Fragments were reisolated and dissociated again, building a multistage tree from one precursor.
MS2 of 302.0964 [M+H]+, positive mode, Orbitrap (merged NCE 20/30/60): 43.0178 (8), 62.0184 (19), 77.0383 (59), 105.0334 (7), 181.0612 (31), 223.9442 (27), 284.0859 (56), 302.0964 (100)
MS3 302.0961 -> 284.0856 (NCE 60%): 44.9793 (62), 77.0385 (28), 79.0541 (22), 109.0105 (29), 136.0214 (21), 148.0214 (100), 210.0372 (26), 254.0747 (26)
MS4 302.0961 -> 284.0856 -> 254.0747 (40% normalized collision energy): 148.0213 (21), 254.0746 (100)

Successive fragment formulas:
C15H16N3O2S+ -(H2O)-> C15H14N3OS+ -(CH2O)-> C14H12N3S+
1. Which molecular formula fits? C15H15N3O2S
2. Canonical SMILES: c1(NC(=O)c2cc3c(nn2)CCOC3)ccccc1SC
